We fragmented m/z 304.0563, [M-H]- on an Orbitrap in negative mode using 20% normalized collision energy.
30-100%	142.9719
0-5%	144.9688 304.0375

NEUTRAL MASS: 305.0641
FORMULA: C16H16ClNOS
RDBE: 9
SMILES: C(CC(=O)Nc1ccc(C)cc1)Sc1ccc(Cl)cc1
